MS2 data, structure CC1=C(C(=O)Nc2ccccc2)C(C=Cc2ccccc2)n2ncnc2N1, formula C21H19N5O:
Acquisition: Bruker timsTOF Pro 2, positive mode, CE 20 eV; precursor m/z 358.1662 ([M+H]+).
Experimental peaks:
109.0512	4
115.0547	3
237.1140	9
265.1091	100
274.1229	7
358.1668	3
